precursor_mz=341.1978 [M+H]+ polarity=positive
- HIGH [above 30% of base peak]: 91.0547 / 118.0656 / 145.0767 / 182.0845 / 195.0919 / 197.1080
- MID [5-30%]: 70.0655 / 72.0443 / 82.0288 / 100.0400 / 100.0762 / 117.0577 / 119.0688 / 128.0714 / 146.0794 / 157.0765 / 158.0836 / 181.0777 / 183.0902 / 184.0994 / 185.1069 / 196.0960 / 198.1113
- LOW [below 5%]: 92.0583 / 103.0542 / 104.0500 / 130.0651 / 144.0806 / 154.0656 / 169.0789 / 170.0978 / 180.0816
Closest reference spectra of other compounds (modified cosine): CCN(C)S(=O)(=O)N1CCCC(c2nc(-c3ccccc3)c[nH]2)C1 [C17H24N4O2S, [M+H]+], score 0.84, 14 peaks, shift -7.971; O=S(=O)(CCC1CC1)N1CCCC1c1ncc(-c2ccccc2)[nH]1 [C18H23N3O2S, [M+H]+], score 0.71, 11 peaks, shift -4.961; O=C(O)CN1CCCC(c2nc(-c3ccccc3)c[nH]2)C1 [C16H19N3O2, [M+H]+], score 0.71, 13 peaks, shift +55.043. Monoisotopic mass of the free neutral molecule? 340.1899. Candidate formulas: C19H24N4O2 (+1.8 ppm), C16H34ClO3P (-8.5 ppm), C17H34Cl2O2 (-9.0 ppm); 37 CHNOPSFCl formulas within 10 ppm. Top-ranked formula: C19H24N4O2. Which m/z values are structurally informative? 70.0655 = pyrrolinium (proline/pyrrolidine immonium). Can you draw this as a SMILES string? CCNC(=O)CCC(=O)N1CCCC1c1nc(-c2ccccc2)c[nH]1. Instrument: Bruker timsTOF Pro 2. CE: 60 eV. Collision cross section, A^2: 182.8.
